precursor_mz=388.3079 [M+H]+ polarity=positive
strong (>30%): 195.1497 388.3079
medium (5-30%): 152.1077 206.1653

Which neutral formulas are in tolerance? C19H38FN5O2 (-0.9 ppm), C22H37N5O (+2.1 ppm), C21H41NO5 (+5.6 ppm), C19H41N5OS (-6.6 ppm), C22H42FNOS (+9.1 ppm); 9 CHNOPSFCl formulas within 10 ppm. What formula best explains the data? C22H37N5O. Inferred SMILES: CCN1CCCC(CN(C)C(C)c2ncc(C(C)(C)C)o2)C1c1cnn(C)c1. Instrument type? Bruker timsTOF Pro 2. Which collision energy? 20 eV. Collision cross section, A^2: 200.4.
